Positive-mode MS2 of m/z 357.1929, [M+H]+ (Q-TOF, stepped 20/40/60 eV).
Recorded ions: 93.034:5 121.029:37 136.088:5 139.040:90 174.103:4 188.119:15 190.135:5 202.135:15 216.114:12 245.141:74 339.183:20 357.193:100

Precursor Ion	C19H25N4O3+
Formula	C19H24N4O3
Smiles	Cc1oc(C(=O)N2CC(c3nc(C4CC4)n[nH]3)C(C3CC3)C2)cc1CO
